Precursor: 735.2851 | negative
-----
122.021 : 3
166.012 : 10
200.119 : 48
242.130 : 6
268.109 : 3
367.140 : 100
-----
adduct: [2M-H]-
formula: C17H19F3N4O2
smiles: O=C(CC(=O)N1CCC(c2nc3ccccc3[nH]2)CC1)NCC(F)(F)F
instrument: Bruker timsTOF Pro 2
collision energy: 40 eV
ccs: 257.6
